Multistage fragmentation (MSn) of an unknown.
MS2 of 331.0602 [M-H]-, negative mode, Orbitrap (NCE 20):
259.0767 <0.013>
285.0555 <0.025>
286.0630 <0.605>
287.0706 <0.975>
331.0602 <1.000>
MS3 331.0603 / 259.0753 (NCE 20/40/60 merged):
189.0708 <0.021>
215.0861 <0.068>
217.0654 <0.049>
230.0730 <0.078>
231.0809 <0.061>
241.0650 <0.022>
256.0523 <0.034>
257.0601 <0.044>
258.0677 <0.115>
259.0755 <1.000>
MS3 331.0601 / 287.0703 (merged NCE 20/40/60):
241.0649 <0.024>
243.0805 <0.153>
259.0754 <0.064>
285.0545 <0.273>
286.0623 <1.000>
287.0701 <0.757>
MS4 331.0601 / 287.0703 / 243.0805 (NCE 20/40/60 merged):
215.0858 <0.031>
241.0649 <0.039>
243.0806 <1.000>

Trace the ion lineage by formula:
C20H11O5-, minus C2O3 gives C18H11O2-
C20H11O5-, minus CO2 gives C19H11O3-, minus CO2 gives C18H11O-
Q: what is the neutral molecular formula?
C20H12O5
What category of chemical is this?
Organoheterocyclic compounds > Benzopyrans > 1-benzopyrans
Putative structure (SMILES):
O=C1OC2(c3ccc(O)cc3Oc3cc(O)ccc32)c2ccccc21
Identify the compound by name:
fluorescein
